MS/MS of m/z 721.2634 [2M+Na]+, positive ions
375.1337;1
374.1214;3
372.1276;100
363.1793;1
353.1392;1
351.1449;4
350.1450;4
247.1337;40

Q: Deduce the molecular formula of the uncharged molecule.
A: C16H20FN5OS
Q: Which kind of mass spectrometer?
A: Bruker timsTOF Pro 2
Q: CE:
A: 40 eV
Q: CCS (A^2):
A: 247.4
